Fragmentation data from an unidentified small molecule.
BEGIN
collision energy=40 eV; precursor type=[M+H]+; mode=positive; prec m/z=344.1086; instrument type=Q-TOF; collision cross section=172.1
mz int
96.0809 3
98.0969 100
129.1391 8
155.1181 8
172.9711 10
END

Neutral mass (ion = [M+H]+): 344.1086 - 1.0073 = 343.1013 Da.
Allowing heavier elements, C13H22BrN5O fits at +1.6 ppm (RDBE 5).
Diagnostic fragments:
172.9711 C5H6BrN2+, loss of C8H17N3O
155.1181 C8H15N2O+, loss of C5H8BrN3
129.1391 C7H17N2+, loss of C6H6BrN3O
98.0969 C6H12N+, loss of C7H11BrN4O
Substructures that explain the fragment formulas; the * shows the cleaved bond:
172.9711 *Cc1nn(C)cc1Br
155.1181 *C(=O)N(C)CC1CCCN1C
129.1391 *N(C)CC1CCCN1C
98.0969 *CC1CCCN1C
The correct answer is 1-[(4-bromo-1-methyl-1H-pyrazol-3-yl)methyl]-3-methyl-3-[(1-methylpyrrolidin-2-yl)methyl]urea, C13H22BrN5O, SMILES CN(CC1CCCN1C)C(=O)NCc1nn(C)cc1Br.
A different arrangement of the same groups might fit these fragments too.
